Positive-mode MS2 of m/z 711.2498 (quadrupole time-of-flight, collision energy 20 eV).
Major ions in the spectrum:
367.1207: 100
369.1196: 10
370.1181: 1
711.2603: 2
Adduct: [2M+Na]+
Formula: C17H20N4O2S
Precursor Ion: C34H40N8NaO4S2+
